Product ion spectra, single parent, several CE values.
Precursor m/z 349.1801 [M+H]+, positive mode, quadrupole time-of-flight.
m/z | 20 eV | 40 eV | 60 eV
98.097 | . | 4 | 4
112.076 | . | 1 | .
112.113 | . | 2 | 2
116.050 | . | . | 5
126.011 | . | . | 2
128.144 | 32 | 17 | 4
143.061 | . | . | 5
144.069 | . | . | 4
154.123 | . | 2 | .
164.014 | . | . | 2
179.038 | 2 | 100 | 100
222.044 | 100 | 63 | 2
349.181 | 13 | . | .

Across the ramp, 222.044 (C10H9ClN3O+) is the base peak at the low end and 179.038 (C9H8ClN2+) at the high end.
{"fragments": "222.044 C10H9ClN3O+; 179.038 C9H8ClN2+; 128.144 C8H18N+", "formula": "C18H25ClN4O", "smiles": "c12cccc(Cl)c1n(C)c(CNC(=O)N1CCC(C)C(C)(C)C1)n2"}
